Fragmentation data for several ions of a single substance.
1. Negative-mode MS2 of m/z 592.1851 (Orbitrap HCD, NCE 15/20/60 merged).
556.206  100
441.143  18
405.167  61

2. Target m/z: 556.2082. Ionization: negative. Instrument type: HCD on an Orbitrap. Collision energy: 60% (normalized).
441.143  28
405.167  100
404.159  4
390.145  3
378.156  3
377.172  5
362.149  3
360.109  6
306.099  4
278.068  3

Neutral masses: 557.2157 from 592.1851 as [M+Cl]-, 557.2155 from 556.2082 as [M-H]-.
{"formula": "C26H32ClN7O5", "fragments": "from the [M-H]- precursor, 441.143 C21H22ClN6O3-; 378.156 C20H20N5O3-; 306.099 C16H12N5O2-", "smiles": "CNC(=O)COc1cc2cc(Nc3nc(N4CCC(C(=O)N(C)C)CC4)ncc3Cl)cc(OC)c2n(C)c1=O"}
